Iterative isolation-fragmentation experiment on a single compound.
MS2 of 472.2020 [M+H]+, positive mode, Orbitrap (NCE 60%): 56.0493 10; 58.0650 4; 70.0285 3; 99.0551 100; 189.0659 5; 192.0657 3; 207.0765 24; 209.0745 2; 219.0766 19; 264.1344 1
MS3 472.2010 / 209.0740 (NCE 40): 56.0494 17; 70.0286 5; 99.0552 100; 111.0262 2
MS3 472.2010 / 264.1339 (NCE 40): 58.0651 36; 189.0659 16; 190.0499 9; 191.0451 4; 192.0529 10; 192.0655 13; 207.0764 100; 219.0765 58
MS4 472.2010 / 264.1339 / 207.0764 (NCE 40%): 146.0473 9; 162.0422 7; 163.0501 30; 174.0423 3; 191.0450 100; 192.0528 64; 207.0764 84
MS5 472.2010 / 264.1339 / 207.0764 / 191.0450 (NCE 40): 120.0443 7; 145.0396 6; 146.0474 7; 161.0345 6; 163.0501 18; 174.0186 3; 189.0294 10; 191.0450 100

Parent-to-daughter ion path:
C23H30N5O4S+, minus C13H17N3O3 gives C10H13N2OS+
C23H30N5O4S+, minus C10H12N2OS gives C13H18N3O3+, minus C3H7N gives C10H11N2O3+, minus CH4 gives C9H7N2O3+
- Give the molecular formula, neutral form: C23H29N5O4S
- Annotation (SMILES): CCN(Cc1nc2cc(OC)c(OC)cc2c(=O)[nH]1)C(=O)NCCN1CCc2sccc2C1
